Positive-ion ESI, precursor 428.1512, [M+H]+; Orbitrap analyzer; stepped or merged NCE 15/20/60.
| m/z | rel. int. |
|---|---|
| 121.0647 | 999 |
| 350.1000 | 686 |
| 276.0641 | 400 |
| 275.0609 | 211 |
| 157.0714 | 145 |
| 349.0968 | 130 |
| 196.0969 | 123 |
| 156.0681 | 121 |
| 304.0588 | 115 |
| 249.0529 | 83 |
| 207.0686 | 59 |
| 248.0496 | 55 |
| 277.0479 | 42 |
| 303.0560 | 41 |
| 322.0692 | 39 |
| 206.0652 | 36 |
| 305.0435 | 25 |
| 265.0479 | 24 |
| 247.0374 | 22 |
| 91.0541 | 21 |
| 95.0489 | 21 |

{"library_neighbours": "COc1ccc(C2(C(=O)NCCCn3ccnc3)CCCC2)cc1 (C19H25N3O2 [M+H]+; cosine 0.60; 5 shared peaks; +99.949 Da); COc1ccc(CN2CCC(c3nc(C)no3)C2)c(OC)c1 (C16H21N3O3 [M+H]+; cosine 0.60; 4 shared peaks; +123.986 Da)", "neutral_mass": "427.1453", "formula": "C23H25NO5S", "fragments": "275.0609 C14H13NO3S+; 121.0647 C8H9O+", "diagnostic_ions": "121.0647 = methoxybenzyl; 91.0541 = benzyl/tropylium", "groups": "amide; methoxy; benzene ring; thiophene", "smiles": "COc1ccc(CN(C(=O)Cc2cccs2)c2cc(OC)c(OC)c(OC)c2)cc1", "name": "VII-31"}
